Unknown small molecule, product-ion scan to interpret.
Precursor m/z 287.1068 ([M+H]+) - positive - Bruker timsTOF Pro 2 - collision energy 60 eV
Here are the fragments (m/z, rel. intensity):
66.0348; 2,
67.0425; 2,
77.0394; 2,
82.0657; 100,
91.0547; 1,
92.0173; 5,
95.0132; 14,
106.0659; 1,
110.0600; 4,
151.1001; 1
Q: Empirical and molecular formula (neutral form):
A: C12H18N2O4S
Q: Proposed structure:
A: C=C(C)CN(C)C(=O)c1ccc(S(=O)(=O)N(C)C)o1
